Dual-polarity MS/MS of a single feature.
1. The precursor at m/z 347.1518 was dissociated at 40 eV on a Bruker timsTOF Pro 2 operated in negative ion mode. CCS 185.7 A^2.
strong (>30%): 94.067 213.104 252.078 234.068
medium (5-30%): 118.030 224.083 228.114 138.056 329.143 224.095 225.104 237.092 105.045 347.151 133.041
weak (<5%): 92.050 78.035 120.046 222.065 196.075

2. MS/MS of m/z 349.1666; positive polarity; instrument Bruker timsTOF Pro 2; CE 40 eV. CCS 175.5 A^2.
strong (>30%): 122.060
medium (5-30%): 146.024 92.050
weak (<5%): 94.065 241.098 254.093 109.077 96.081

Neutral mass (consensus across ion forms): 348.1591 from 347.1518 as [M-H]-, 348.1593 from 349.1666 as [M+H]+
Predicted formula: C20H20N4O2. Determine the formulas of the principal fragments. from the [M+H]+ precursor, 241.098 C14H13N2O2+, 146.024 C8H4NO2+, 122.060 C7H8NO+, 94.065 C6H8N+, 92.050 C6H6N+. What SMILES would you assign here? Cc1ccc(C(=O)Nc2ccccc2C(=O)NCc2cccnc2)n1C. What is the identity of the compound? 1,5-dimethyl-N-(2-{[(pyridin-3-yl)methyl]carbamoyl}phenyl)-1H-pyrrole-2-carboxamide.
